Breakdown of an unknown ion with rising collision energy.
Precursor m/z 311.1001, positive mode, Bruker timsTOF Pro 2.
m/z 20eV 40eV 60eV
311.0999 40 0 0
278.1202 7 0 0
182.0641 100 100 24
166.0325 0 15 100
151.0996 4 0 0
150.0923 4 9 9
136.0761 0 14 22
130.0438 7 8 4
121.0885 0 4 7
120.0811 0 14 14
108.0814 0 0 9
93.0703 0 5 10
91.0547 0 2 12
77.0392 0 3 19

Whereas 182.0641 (C9H12NOS+) is the most intense fragment under gentle conditions, 166.0325 (C8H8NOS+) prevails under harsh ones.
What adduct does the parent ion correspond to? [M+H]+. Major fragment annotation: 182.0641 C9H12NOS+; 166.0325 C8H8NOS+; 136.0761 C8H10NO+; 120.0811 C8H10N+; 91.0547 C7H7+. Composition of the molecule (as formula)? C13H18N4OS2. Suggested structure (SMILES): CCNc1nnc(SCc2ncc(C)c(OC)c2C)s1.
